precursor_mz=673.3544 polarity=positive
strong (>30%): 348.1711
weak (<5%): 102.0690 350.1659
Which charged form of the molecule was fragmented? [2M+Na]+
Monoisotopic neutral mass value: 325.1824
Formula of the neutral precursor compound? C16H27N3O2S
Exercise: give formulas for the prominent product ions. 348.1711 C16H27N3NaO2S+
What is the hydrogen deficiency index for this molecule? 5
SMILES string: CC(C)OC1CCC(NC(=O)NCC(C)c2nccs2)CC1
Identity: 1-[4-(propan-2-yloxy)cyclohexyl]-3-[2-(1,3-thiazol-2-yl)propyl]urea
Which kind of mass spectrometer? Bruker timsTOF Pro 2
Which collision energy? 40 eV
Collision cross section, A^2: 269.1
